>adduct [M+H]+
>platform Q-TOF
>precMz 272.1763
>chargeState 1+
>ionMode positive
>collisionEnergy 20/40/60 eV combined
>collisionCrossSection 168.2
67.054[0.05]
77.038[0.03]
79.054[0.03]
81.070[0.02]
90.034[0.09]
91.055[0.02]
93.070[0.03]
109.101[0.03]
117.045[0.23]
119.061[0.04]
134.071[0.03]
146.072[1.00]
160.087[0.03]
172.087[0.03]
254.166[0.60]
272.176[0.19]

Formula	C16H21N3O
Groups	alcohol, nitrile, pyridine, piperidine
Smiles	Cc1nc(N2CCC3(O)CCCCC3C2)ccc1C#N
